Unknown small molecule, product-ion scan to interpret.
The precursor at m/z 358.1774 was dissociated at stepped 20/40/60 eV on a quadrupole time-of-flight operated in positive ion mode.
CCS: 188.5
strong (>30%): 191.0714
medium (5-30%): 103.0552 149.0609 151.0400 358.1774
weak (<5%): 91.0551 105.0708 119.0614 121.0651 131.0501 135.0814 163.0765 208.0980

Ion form [M+H]+; neutral M computed as 358.1774 - 1.0073 = 357.1701.
Candidates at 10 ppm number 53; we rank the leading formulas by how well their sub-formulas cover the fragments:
C16H24FN3O5 +0.3 ppm, 100%
C17H28NO5P -1.1 ppm, 100%
C12H23N9O2S +1.6 ppm, 100%
C19H23N3O4 +3.5 ppm, 100%
C16H27N3O4S -5.9 ppm, 100%
Candidate C19H23N3O4 preferred (+3.5 ppm, RDBE 10); candidates such as C16H24FN3O5 achieve the same coverage only with more heteroatom kinds.
The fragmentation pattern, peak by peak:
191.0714 C11H11O3+, loss of C8H13N3O
163.0765 C10H11O2+, loss of C9H13N3O2
151.0400 C8H7O3+, loss of C11H17N3O
149.0609 C9H9O2+, loss of C10H15N3O2
135.0814 C9H11O+, loss of C10H13N3O3
119.0614 C7H7N2+, loss of C12H17NO4
103.0552 C8H7+, loss of C11H17N3O4
Possible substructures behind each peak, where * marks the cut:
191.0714 *C(=O)c1ccc(OC2CC2)cc1OC
163.0765 *c1ccc(OC2CC2)cc1OC
151.0400 *Oc1ccc(C(*)=O)c(OC)c1
149.0609 *Oc1cc(OC2CC2)ccc1*
Match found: C19H23N3O4 / COc1cc(OC2CC2)ccc1C(=O)N1CC(OC)CC1c1ncc[nH]1
